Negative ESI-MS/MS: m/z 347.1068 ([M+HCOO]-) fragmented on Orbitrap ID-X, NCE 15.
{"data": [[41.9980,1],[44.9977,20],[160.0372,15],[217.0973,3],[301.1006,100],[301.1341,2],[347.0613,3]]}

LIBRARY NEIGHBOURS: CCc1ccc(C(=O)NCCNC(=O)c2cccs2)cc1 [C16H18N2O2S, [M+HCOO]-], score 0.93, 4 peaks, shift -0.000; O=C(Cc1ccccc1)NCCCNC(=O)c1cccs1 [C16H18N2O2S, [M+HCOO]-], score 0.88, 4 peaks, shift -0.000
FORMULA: C16H18N2O2S
